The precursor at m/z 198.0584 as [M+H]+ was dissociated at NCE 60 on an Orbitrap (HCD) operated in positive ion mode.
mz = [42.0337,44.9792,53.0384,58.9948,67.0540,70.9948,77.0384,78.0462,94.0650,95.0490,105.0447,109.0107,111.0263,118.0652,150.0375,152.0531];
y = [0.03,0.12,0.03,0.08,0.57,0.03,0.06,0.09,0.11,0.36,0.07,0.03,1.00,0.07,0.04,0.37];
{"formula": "C9H11NO2S", "smiles": "Cc1nc2c(s1)CCCC2C(=O)O"}
